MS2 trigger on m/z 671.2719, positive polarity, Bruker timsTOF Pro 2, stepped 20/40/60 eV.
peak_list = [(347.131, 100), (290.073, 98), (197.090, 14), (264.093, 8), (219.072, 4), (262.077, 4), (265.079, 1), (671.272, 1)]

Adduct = [2M+Na]+
Neutral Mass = 324.1409
Formula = C12H19F3N4O3
Precursor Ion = C24H38F6N8NaO6+
Smiles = C(C(=O)N(C)C)N(CC(=O)NC(=O)NC1CC1)CC(F)(F)F
